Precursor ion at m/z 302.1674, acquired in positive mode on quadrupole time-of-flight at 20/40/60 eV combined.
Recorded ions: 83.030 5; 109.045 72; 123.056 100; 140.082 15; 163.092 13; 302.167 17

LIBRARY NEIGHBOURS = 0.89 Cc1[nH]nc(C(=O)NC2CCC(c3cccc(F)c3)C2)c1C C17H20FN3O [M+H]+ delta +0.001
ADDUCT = [M+H]+
FORMULA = C17H20FN3O
FRAGMENTS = 140.082 C6H10N3O+, 123.056 C6H7N2O+, 109.045 C7H6F+
RDBE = 9
GROUPS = amide; benzene ring; pyrazole; aryl fluoride
SMILES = Cc1[nH]nc(C(=O)NCC2(c3ccc(F)cc3)CCC2)c1C
NAME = N-{[1-(4-fluorophenyl)cyclobutyl]methyl}-4,5-dimethyl-1H-pyrazole-3-carboxamide
